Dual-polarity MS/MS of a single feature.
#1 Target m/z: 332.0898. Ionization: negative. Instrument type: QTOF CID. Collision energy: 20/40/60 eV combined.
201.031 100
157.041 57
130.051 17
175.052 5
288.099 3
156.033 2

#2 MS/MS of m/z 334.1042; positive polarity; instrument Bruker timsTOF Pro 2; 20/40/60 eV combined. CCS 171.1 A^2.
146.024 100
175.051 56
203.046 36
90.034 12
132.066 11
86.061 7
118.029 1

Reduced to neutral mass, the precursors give 333.0971 from 332.0898 as [M-H]-, 333.0969 from 334.1042 as [M+H]+.
Formula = C15H15N3O6
Fragments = from the [M+H]+ precursor, 203.046 C10H7N2O3+; 175.051 C9H7N2O2+; 146.024 C8H4NO2+; 132.066 C5H10NO3+; 86.061 C4H8NO+
Smiles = O=C(O)C1COCCN1C(=O)Cn1c(=O)[nH]c2ccccc2c1=O
